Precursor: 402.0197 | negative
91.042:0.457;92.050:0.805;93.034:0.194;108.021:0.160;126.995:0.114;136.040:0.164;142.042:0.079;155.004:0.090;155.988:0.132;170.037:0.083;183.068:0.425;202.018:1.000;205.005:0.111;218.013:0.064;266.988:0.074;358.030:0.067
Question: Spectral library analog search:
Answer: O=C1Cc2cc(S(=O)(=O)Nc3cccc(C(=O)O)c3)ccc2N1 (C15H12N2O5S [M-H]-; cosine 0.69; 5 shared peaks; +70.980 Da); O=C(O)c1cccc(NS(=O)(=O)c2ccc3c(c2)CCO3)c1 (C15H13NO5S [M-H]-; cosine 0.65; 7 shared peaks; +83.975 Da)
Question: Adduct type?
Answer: [M-H]-
Question: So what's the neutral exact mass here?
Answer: 403.0281
Question: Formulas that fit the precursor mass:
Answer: C19H14ClNO5S (-2.8 ppm), C13H13ClF3NO8 (-3.0 ppm), C13H12ClF2N7S2 (+4.4 ppm); 112 CHNOPSFCl formulas within 5 ppm
Question: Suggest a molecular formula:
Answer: C19H14ClNO5S
Question: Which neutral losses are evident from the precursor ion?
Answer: CO2 (carbon dioxide) to 358.030
Question: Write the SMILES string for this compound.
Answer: O=C(O)c1cccc(NS(=O)(=O)c2ccc(Oc3ccccc3Cl)cc2)c1
Question: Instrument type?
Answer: Orbitrap ID-X
Question: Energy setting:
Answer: NCE 60
